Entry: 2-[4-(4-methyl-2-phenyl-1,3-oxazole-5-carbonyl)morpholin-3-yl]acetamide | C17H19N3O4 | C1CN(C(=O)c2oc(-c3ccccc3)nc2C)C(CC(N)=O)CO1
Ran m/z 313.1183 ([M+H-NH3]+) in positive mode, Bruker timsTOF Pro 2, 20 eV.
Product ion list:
high (> 30 %)	186.0555 271.1079
mid (5–30 %)	158.0602 229.0969 313.1199
low (≤ 5 %)	130.0654 230.1198
CCS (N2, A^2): 170.7
